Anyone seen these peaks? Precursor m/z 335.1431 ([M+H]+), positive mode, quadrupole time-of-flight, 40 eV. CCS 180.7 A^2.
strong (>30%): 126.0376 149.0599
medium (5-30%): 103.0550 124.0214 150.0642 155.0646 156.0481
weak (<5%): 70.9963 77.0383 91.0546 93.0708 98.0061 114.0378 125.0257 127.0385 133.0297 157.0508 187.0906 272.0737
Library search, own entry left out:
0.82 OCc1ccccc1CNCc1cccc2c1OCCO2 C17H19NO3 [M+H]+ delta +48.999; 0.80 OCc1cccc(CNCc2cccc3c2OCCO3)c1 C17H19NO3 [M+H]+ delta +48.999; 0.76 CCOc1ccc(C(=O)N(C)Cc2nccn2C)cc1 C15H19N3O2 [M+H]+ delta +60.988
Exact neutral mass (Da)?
334.1351
MolecularFormula:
C17H22N2O3S
Diagnostic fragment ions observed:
91.0546 = benzyl/tropylium
Which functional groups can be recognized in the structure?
amide, phenol, methoxy, benzene ring, thiazole
What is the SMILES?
C(c1csc(C(C)OC)n1)N(C)C(=O)c1cccc(CC)c1O
